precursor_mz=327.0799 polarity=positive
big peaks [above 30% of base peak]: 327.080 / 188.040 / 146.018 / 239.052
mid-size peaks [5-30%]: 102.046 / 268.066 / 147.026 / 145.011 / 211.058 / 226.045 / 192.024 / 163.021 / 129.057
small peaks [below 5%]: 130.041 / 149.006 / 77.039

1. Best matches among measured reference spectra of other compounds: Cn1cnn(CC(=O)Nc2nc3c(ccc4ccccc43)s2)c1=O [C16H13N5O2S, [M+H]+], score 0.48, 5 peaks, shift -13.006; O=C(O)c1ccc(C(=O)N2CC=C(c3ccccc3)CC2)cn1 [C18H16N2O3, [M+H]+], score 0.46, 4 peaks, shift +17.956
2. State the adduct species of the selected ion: [M+H]+
3. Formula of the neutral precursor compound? C17H14N2O3S
4. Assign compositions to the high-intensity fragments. 268.066 C15H12N2OS+; 188.040 C10H8N2S+; 77.039 C6H5+
5. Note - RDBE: 12
6. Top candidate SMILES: Nc1nc(-c2ccc(Oc3ccccc3)cc2)c(CC(=O)O)s1
7. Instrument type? Orbitrap ID-X, MSn scans merged into one pseudo-MS2
8. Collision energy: merged NCE 20/40/45/60
